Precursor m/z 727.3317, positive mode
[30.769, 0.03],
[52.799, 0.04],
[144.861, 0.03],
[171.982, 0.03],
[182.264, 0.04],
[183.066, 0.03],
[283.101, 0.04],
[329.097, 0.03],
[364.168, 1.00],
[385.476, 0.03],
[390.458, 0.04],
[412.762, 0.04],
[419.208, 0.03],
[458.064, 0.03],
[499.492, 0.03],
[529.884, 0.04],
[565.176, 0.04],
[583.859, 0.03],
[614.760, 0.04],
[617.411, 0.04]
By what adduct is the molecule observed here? [2M+H]+. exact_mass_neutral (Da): 363.1617. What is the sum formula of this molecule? C18H25N3O3S. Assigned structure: C1CC(CNC(=O)c2ccc3c(c2)NC(=O)CCS3)(COC)CCN1. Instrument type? Bruker timsTOF Pro 2. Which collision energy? 40 eV. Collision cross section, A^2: 278.8.
